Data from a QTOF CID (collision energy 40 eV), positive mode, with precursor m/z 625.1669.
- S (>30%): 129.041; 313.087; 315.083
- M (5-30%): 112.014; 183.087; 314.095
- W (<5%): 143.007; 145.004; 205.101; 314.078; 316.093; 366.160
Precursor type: [2M+H]+
Neutral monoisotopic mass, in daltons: 312.0789
Which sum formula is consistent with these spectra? C13H14ClFN4O2
Main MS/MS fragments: 183.087 C7H11N4O2+; 129.041 C3H5N4O2+; 112.014 C3H2N3O2+
Assigned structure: CC(C)(CNC(=O)c1nc(=O)[nH][nH]1)c1c(F)cccc1Cl
